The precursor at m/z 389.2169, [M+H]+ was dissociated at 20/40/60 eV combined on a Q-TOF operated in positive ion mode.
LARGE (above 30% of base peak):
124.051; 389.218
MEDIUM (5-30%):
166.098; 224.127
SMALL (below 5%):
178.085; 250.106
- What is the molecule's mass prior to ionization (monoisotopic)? 388.2086
- The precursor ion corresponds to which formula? C18H28F3N4O2+
- MS2 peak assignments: 224.127 C10H17F3NO+, 178.085 C10H12NO2+
- Composition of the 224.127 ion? C10H17F3NO+
- Anyone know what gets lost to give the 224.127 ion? C8H11N3O
- What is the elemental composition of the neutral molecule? C18H27F3N4O2
- Rings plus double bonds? 6
- Predicted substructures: urea, piperidine, pyrazole, trifluoromethyl
- Write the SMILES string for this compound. Cc1cc(NC(=O)N2CCC(C(F)(F)F)C3(CCOCC3)C2)nn1C(C)C
